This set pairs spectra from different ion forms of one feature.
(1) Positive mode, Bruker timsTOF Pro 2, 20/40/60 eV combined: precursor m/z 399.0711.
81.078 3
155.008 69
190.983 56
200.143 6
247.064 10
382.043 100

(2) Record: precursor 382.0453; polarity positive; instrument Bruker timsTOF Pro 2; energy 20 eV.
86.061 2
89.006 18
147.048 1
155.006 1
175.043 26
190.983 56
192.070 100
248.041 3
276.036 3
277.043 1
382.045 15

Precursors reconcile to 381.0373 from 399.0711 as [M+NH4]+, 381.0380 from 382.0453 as [M+H]+.
1. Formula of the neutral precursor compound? C15H18Cl2FNO3S
2. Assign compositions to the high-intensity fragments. from the [M+NH4]+ precursor, 382.043 C15H19Cl2FNO3S+
3. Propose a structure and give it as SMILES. CC(NC(=O)C(C)(C)S(=O)(=O)C1CC1)c1c(Cl)ccc(F)c1Cl
